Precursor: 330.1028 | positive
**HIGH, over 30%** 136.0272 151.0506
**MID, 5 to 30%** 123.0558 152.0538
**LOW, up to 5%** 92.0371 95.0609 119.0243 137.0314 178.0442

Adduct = [M+H]+
Neutral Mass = 329.0946
Formula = C15H15N5O2S
Fragments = 151.0506 C7H7N2O2+; 123.0558 C6H7N2O+; 119.0243 C6H3N2O+
Rdbe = 11
Smiles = COc1ncccc1NC(=O)Nc1sc2c(c1C#N)CCNC2
Instrument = Bruker timsTOF Pro 2
Collision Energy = 40 eV
Ccs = 186.2
